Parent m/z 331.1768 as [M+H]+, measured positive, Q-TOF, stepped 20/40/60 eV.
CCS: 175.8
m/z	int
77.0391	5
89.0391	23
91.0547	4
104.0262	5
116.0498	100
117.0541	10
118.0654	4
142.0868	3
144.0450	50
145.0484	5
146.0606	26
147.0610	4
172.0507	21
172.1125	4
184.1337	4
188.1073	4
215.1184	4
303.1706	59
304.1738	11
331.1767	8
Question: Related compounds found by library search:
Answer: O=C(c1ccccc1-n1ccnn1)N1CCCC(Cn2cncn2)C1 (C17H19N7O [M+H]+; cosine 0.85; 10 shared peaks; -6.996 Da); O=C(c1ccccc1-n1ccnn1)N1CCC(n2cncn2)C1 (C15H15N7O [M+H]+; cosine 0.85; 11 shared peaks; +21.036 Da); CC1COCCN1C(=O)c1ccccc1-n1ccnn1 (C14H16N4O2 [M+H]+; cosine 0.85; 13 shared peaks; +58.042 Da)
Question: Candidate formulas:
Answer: C16H30Cl2F2 (+0.8 ppm), C17H22N4O3 (+1.0 ppm), C14H26ClF3N2O (+2.9 ppm), C14H29ClF2N2S (-3.9 ppm), C11H24F2N4O5 (-5.9 ppm); 41 CHNOPSFCl formulas within 10 ppm
Question: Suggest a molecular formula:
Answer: C17H22N4O3
Question: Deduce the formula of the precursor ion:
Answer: C17H23N4O3+
Question: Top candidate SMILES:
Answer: COCC1CN(C(=O)c2ccccc2-n2ccnn2)CC(C)(C)O1
